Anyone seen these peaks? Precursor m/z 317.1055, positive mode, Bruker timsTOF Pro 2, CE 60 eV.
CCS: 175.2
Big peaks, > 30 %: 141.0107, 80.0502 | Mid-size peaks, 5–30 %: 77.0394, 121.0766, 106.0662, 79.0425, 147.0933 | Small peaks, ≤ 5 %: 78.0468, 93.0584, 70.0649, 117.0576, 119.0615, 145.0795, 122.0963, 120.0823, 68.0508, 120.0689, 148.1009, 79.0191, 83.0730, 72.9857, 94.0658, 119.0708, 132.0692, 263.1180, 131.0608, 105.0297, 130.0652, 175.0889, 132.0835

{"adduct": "[M+H]+", "neutral_mass": "316.0979", "precursor_ion": "C17H18ClN2O2+", "diagnostic_ions": "77.0394 = phenyl, 70.0649 = pyrrolinium (proline/pyrrolidine immonium)", "formula": "C17H17ClN2O2", "smiles": "O=C(Cc1ccc(O)cc1Cl)N1CCCC1c1ccncc1"}
